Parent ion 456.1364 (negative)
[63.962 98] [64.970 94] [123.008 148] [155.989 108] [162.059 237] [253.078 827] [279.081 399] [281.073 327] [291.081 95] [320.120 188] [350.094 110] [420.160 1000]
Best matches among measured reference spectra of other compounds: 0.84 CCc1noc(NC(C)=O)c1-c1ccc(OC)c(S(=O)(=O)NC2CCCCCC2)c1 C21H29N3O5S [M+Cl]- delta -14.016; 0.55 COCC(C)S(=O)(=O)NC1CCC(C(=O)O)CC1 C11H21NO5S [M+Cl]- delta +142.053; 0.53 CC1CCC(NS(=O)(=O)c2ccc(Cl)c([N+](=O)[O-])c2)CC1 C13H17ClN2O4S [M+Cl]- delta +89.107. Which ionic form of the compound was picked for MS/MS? [M+Cl]-. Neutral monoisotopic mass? 421.1671. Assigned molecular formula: C20H27N3O5S. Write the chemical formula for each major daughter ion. 420.160 C20H26N3O5S-; 291.081 C14H15N2O3S-; 279.081 C13H15N2O3S-; 162.059 C6H12NO2S-; 63.962 O2S-. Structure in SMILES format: CCc1noc(NC(C)=O)c1-c1ccc(OC)c(S(=O)(=O)N2CCC(C)CC2)c1. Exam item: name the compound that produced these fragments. N-(3-ETHYL-4-{4-METHOXY-3-[(4-METHYLPIPERIDIN-1-YL)SULFONYL]PHENYL}-1,2-OXAZOL-5-YL)ACETAMIDE. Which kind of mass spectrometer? Orbitrap ID-X, MSn scans merged into one pseudo-MS2. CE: stepped or merged NCE 15/20/40/60.
